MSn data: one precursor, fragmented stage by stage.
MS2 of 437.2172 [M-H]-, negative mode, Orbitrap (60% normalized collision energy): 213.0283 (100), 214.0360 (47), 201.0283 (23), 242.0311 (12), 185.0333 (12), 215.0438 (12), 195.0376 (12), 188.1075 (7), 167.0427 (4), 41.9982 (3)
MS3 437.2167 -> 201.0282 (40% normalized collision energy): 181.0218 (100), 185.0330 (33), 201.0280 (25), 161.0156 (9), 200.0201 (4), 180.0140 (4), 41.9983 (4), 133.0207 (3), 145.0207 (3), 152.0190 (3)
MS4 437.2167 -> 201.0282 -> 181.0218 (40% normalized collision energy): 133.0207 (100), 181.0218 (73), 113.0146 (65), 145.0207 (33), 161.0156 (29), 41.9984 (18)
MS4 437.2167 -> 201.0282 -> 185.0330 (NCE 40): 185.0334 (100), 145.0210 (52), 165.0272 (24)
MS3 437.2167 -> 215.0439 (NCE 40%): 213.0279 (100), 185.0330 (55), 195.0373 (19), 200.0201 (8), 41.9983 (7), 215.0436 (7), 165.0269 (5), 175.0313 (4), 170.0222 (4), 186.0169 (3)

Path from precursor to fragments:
C22H28F3N4O2- -(C14H24N2O)-> C8H4F3N2O- -(FH)-> C8H3F2N2O-
C22H28F3N4O2- -(C14H24N2O)-> C8H4F3N2O- -(O)-> C8H4F3N2-
C22H28F3N4O2- -(C13H22N2O)-> C9H6F3N2O-
Suggest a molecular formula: C22H29F3N4O2. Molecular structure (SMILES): CC(C(=O)N1CC(=O)Nc2cc(C(F)(F)F)ccc21)N1CCCC2(CCN(C)CC2)C1.
